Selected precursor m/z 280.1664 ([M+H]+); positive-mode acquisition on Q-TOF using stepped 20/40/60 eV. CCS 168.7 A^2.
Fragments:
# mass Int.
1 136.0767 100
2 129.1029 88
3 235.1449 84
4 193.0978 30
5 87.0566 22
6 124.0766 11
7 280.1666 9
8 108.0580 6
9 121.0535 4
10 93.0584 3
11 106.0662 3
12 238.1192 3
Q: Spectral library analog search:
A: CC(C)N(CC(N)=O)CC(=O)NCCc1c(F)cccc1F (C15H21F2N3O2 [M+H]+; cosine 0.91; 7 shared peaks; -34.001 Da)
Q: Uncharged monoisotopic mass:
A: 279.1583
Q: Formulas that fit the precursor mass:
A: C11H22FN3O4 (-1.1 ppm), C14H21N3O3 (+3.0 ppm), C12H23F2N3S (+3.8 ppm), C8H22N7O2P (+6.7 ppm), C11H25N3O3S (-9.1 ppm); 12 CHNOPSFCl formulas within 10 ppm
Q: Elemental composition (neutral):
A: C14H21N3O3
Q: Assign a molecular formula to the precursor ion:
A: C14H22N3O3+
Q: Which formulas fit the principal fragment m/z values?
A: 235.1449 C13H19N2O2+; 193.0978 C10H13N2O2+; 136.0767 C8H10NO+; 129.1029 C6H13N2O+; 87.0566 C3H7N2O+
Q: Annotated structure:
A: COc1cccc(NC(=O)CN(CC(N)=O)C(C)C)c1
